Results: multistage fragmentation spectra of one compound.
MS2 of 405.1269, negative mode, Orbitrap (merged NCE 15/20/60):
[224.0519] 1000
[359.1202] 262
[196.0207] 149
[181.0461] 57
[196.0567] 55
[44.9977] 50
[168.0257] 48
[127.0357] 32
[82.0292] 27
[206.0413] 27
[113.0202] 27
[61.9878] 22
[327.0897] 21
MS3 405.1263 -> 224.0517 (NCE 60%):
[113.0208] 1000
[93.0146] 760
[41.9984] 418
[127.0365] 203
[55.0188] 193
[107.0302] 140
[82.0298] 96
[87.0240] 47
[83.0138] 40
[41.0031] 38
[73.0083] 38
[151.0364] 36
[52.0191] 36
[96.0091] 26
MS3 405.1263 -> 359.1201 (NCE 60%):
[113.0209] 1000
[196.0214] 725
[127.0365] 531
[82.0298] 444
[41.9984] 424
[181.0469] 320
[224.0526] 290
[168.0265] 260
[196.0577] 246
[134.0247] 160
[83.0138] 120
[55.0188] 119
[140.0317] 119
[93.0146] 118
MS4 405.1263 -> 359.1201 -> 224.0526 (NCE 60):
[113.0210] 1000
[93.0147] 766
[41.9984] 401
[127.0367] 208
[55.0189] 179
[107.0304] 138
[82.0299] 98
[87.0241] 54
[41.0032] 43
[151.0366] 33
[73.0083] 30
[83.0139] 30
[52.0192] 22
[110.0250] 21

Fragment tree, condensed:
C20H19F2N2O5- -(CH2O2)-> C19H17F2N2O3- -(C8H9NO)-> C11H8F2NO2-
ADDUCT	[M+HCOO]-
FORMULA	C19H18F2N2O3
NAME	N-[(3,5-difluorophenyl)methyl]-1-(4-methoxyphenyl)-5-oxopyrrolidine-3-carboxamide
SMILES	COc1ccc(N2CC(C(=O)NCc3cc(F)cc(F)c3)CC2=O)cc1
